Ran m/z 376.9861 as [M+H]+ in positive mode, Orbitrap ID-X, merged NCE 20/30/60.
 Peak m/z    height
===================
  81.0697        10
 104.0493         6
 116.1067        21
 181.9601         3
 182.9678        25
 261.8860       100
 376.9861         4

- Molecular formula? C13H18Br2N2O
- SMILES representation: Nc1c(Br)cc(Br)cc1CNC1CCC(O)CC1
